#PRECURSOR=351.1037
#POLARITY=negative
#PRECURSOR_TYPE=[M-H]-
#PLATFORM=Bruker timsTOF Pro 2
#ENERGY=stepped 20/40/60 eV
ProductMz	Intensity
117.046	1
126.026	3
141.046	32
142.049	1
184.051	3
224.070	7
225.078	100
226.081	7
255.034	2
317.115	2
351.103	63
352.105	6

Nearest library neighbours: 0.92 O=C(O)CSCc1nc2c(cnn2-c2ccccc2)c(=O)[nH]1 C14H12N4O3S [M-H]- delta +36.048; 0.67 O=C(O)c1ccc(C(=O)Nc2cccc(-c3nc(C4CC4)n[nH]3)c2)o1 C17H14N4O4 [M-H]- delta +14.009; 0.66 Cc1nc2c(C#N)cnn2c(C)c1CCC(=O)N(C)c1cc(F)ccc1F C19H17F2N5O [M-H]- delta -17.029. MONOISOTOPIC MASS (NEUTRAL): 352.1106. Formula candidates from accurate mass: C17H16N6OS (+1.0 ppm), C11H23F3N2O3S2 (+2.2 ppm), C8H16F4N6O5 (-2.4 ppm), C16H26ClFOS2 (+3.4 ppm); 103 CHNOPSFCl formulas within 10 ppm. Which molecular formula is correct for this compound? C17H16N6OS. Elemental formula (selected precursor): C17H15N6OS-. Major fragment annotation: 225.078 C12H9N4O-, 224.070 C12H8N4O-. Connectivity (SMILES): Cc1nc(SCc2nc3c(cnn3-c3ccccc3)c(=O)[nH]2)[nH]c1C.
